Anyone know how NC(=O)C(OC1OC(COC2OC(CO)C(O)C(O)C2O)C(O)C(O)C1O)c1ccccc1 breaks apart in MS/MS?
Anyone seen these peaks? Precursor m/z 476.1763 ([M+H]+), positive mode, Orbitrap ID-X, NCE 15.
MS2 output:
134.0601 ... 288 <C8H8NO+>,
145.0498 ... 34 <C6H9O4+>,
152.0708 ... 1000 <C8H10NO2+>,
163.0604 ... 23 <C6H11O5+>
